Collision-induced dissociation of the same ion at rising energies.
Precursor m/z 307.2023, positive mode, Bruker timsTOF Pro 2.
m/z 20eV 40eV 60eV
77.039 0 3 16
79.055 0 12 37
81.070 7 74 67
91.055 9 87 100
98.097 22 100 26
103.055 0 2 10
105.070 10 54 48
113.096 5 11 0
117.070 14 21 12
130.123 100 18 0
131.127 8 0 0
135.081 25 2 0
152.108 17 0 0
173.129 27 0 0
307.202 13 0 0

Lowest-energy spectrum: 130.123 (C7H16NO+) on top. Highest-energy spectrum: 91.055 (C7H7+) on top.
1. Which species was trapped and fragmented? [M+H]+
2. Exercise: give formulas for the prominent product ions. 173.129 C8H17N2O2+; 152.108 C9H14NO+; 135.081 C9H11O+; 130.123 C7H16NO+; 117.070 C9H9+; 113.096 C7H13O+; 105.070 C8H9+; 98.097 C6H12N+
3. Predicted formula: C17H26N2O3
4. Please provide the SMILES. COC1CCCCC1NC(=O)NC(CCO)c1ccccc1
